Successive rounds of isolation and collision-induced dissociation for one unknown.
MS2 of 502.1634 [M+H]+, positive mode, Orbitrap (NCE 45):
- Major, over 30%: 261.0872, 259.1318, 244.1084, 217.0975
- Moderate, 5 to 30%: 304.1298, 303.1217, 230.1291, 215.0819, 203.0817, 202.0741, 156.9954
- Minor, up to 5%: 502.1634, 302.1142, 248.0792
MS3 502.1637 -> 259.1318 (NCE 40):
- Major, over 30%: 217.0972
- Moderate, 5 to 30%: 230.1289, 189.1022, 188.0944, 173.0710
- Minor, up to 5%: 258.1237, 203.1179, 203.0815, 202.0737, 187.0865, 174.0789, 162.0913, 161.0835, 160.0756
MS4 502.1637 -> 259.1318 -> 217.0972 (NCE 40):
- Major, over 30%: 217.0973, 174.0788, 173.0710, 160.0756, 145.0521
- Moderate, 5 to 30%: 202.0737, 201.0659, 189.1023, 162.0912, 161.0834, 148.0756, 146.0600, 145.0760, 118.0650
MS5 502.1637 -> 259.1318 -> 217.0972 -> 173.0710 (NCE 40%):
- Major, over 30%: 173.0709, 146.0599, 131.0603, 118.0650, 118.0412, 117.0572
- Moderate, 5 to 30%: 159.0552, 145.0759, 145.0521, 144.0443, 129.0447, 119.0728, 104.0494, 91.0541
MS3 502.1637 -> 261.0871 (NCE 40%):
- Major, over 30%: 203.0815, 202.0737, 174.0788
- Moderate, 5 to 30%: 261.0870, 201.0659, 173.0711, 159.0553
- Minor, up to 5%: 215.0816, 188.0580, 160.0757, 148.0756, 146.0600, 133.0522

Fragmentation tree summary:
C24H28N3O7S+ -(C11H15NO3S)-> C13H13N2O4+
Formula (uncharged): C24H27N3O7S
What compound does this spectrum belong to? Asapiprant
Deduced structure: CC(C)Oc1ccc(S(=O)(=O)N2CCN(c3ccc(-c4ncco4)c(OCC(=O)O)c3)CC2)cc1
